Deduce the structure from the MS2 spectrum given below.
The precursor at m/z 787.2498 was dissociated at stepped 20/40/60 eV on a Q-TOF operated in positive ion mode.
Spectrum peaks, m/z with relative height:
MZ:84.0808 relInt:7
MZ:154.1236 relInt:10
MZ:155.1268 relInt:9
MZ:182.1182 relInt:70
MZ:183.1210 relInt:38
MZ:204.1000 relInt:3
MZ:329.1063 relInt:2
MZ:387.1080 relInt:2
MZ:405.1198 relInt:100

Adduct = [2M+Na]+
Formula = C18H23ClN2O5
Smiles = C1(C(=O)Nc2ccc(OCC(=O)O)c(Cl)c2)CCCCN1C(=O)CCC
